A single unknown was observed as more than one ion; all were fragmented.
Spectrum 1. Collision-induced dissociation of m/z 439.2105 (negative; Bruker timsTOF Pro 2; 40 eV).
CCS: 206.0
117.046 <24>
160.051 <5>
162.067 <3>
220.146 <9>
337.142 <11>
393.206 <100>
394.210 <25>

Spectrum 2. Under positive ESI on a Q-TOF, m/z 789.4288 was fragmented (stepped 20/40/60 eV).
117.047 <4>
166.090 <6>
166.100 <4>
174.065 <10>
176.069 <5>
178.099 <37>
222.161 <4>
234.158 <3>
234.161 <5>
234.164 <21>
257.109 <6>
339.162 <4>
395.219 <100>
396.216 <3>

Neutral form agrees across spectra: 394.2123 from 439.2105 as [M+HCOO]-, 394.2108 from 789.4288 as [2M+H]+.
{"formula": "C21H26N6O2", "fragments": "from the [2M+H]+ precursor, 395.219 C21H27N6O2+; 234.161 C13H20N3O+; 222.161 C12H20N3O+; 178.099 C9H12N3O+; 174.065 C9H8N3O+", "smiles": "Cn1cc(C2C(CNC(=O)c3ccn4cncc4c3)CC(=O)N2C(C)(C)C)cn1"}
